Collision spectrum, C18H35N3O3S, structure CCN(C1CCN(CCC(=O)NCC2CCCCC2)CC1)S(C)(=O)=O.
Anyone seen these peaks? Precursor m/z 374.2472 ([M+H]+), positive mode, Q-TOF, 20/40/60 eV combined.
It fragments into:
Major, over 30% at m/z 219.117,374.249 [C18H36N3O3S+].
Moderate, 5 to 30% at m/z 96.082 [C6H10N+],97.089 [C6H11N+],98.097 [C6H12N+],111.093 [C6H11N2+],139.124 [C8H15N2+],176.074 [C7H14NO2S+].
